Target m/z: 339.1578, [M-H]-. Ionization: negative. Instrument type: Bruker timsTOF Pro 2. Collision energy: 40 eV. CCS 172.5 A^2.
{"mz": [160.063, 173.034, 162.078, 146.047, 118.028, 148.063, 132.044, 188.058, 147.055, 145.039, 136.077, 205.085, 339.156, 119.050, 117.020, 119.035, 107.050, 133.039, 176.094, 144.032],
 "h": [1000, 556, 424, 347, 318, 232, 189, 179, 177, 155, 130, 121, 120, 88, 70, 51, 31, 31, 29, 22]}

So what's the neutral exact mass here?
340.1648
Elemental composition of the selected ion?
C17H19N6O2-
Key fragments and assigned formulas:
205.085 C8H9N6O-, 188.058 C8H6N5O-, 162.078 C7H8N5-, 160.063 C7H6N5-, 148.063 C6H6N5-, 146.047 C6H4N5-, 136.077 C8H10NO-, 132.044 C8H6NO-
Which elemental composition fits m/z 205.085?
C8H9N6O-
What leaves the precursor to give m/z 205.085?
C9H10O
Which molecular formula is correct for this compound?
C17H20N6O2
Give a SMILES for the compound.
COc1ccccc1CCNC(=O)CN(C)c1ncnc2nc[nH]c12
